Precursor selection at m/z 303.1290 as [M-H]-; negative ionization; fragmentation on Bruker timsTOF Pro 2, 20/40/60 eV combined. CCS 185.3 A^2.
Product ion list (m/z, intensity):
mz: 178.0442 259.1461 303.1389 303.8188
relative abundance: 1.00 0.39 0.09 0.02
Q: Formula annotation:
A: C15H20N4OS
Q: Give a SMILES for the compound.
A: Cc1nc(N)c2c(C)c(C(=O)NCCCC3CC3)sc2n1
Q: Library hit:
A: 4-amino-N-(3-cyclopropylpropyl)-2,5-dimethylthieno[2,3-d]pyrimidine-6-carboxamide
